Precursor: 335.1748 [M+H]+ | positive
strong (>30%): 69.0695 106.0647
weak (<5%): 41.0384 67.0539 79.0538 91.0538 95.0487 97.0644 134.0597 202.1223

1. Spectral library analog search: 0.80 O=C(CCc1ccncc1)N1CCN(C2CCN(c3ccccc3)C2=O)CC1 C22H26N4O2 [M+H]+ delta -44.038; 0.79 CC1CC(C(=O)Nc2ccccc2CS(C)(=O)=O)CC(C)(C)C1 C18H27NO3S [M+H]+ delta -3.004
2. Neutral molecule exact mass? 334.1681
3. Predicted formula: C21H22N2O2
4. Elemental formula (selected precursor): C21H23N2O2+
5. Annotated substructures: amide; nitrile; benzene ring
6. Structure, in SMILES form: N#CCc1ccc(OCc2cccc(NC(=O)C3CCCC3)c2)cc1
7. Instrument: Orbitrap ID-X
8. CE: 60% (normalized)
